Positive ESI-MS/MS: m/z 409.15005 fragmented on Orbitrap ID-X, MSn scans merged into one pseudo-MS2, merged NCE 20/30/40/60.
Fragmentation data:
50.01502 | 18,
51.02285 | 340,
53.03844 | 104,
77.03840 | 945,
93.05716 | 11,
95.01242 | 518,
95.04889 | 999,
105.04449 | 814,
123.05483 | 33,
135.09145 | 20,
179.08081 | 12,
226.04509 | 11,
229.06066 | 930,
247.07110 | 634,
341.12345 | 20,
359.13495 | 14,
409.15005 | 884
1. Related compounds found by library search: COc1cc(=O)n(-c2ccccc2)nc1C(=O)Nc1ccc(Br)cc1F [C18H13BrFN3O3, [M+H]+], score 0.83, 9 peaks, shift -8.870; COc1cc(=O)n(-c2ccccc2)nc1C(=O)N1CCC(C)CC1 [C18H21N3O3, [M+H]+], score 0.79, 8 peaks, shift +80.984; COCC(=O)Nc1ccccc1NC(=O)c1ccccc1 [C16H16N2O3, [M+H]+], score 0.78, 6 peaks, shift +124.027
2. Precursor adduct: [M+H]+
3. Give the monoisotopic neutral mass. 408.1434
4. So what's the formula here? C21H20N4O5
5. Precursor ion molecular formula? C21H21N4O5+
6. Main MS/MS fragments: 229.06066 C12H9N2O3+, 123.05483 C6H7N2O+, 105.04449 C6H5N2+, 95.01242 C5H3O2+, 77.03840 C6H5+, 53.03844 C4H5+, 51.02285 C4H3+
7. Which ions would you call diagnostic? 77.03840 = phenyl
8. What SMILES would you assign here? COc1cc(=O)n(-c2ccccc2)nc1C(=O)N1CCN(C(=O)c2ccco2)CC1
